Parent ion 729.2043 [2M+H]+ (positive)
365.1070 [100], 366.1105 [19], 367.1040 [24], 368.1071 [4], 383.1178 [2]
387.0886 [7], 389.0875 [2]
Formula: C18H18ClFN2O3
Name: 5-[2-(4-chlorophenoxy)-3-methylbutanamido]-2-fluorobenzamide
Smiles: CC(C)C(Oc1ccc(Cl)cc1)C(=O)Nc1ccc(F)c(C(N)=O)c1
Instrument: Bruker timsTOF Pro 2
Collision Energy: 20 eV
Ccs: 259.8
